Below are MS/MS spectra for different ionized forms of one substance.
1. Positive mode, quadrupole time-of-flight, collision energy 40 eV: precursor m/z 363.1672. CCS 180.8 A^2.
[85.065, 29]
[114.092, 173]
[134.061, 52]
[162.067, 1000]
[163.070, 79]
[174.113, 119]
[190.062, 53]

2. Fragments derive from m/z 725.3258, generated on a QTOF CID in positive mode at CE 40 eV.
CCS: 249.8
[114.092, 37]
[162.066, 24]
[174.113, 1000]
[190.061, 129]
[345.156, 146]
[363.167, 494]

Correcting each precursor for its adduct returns 362.1599 from 363.1672 as [M+H]+; 362.1593 from 725.3258 as [2M+H]+.
formula: C17H22N4O5
fragments: from the [M+H]+ precursor, 190.062 C9H8N3O2+; 174.113 C8H16NO3+; 162.067 C8H8N3O+; 134.061 C8H8NO+; 114.092 C6H12NO+
smiles: Cc1[nH]c2ccnn2c(=O)c1CC(=O)N(CCC(=O)O)CC1CCCO1
